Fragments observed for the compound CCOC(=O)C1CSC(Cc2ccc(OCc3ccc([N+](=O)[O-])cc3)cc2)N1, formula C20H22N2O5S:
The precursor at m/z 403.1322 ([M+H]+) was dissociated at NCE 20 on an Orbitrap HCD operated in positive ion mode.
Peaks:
325.153  1.00, 258.059  0.99 [C14H12NO2S+], 286.054  0.92 [C15H12NO3S+], 136.039  0.89 [C7H6NO2+], 271.108  0.66 [C15H15N2O3+], 403.133  0.65 [C20H23N2O5S+], 150.014  0.44 [C8H6OS+], 329.096  0.18 [C17H17N2O3S+]
